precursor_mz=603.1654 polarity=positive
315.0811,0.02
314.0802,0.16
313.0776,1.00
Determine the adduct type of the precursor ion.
[2M+Na]+
Determine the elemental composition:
C12H13F3N2O3
Which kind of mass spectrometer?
Bruker timsTOF Pro 2
Energy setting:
stepped 20/40/60 eV
CCS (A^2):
222.4
